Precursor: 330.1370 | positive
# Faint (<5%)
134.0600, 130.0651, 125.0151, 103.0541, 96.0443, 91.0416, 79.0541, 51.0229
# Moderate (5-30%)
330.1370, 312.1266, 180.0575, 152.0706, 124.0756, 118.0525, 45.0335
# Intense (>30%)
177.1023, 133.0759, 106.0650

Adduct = [M+H]+
Formula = C18H20ClN3O
Fragments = 312.1266 C18H19ClN3+, 180.0575 C10H11ClN+, 177.1023 C10H13N2O+, 133.0759 C8H9N2+, 118.0525 C7H6N2+, 106.0650 C7H8N+, 96.0443 C5H6NO+, 79.0541 C6H7+
Neutral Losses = H2O (water) to 312.1266
Diagnostic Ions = 125.0151 = chlorobenzyl
Groups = amide; secondary amine; benzene ring; pyridine; piperazine; aryl chloride
Smiles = CCc1cccnc1C(=O)N1CCNCC1c1cccc(Cl)c1
Instrument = Orbitrap ID-X, MSn scans merged into one pseudo-MS2
Collision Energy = NCE 20/30/40/60 merged
